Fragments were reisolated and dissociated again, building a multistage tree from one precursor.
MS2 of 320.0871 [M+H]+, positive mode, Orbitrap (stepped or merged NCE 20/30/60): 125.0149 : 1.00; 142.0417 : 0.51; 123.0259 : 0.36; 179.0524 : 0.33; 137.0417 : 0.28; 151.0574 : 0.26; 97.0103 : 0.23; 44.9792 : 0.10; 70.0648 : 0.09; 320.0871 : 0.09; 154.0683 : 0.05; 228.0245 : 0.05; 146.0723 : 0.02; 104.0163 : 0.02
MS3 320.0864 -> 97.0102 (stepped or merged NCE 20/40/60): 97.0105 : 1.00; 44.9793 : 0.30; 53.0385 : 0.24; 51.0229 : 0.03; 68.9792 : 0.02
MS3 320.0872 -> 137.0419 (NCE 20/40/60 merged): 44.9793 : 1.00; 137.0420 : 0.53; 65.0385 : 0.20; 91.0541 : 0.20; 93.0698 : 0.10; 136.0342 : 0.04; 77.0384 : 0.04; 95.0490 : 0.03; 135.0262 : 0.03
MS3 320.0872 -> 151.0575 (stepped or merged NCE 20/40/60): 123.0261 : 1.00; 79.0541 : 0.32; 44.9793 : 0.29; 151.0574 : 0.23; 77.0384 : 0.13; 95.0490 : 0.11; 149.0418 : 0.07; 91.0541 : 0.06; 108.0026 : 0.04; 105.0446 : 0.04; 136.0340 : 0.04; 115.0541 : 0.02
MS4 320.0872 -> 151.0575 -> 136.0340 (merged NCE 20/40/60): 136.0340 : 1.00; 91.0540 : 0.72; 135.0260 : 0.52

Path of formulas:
C17H19ClNOS+ -(C9H10ClNO)-> C8H9S+
C17H19ClNOS+ -(C8H8ClNO)-> C9H11S+ -(CH3)-> C8H8S+
{"formula": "C17H18ClNOS", "smiles": "Cc1ccc(SCCC(=O)NCc2ccccc2Cl)cc1"}
